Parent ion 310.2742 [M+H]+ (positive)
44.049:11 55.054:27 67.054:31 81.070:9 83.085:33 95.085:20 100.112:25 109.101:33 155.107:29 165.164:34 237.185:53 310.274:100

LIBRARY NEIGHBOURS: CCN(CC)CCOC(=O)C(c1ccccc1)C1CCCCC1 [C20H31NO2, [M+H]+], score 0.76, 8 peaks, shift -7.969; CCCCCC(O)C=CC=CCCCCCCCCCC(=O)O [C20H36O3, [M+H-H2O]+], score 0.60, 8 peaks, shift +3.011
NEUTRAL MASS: 309.2668
FORMULA: C19H35NO2
CLASS: Carboxylic acid derivatives
SMILES: CCN(CC)CCOC(=O)C1(C2CCCCC2)CCCCC1
NAME: dicyclomine
INSTRUMENT: Orbitrap ID-X, MSn scans merged into one pseudo-MS2
COLLISION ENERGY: NCE 20/30/40/60 merged
